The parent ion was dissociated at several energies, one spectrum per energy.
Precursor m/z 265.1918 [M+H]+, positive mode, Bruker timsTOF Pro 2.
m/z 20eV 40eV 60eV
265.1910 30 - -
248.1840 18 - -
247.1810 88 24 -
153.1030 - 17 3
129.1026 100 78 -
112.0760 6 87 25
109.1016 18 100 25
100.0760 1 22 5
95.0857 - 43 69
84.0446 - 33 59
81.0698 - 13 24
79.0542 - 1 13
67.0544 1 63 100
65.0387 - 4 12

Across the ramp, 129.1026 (C6H13N2O+) is the base peak at the low end and 67.0544 (C5H7+) at the high end.
1. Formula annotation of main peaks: 247.1810 C15H23N2O+; 153.1030 C8H13N2O+; 129.1026 C6H13N2O+; 112.0760 C6H10NO+; 109.1016 C8H13+; 100.0760 C5H10NO+; 95.0857 C7H11+; 84.0446 C4H6NO+
2. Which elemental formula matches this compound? C15H24N2O2
3. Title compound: 2-{bicyclo[2.2.1]heptan-2-yl}-N-{2-[(2S)-5-oxopyrrolidin-2-yl]ethyl}acetamide
4. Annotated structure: C1(=O)CCC(CCNC(=O)CC2CC3CCC2C3)N1
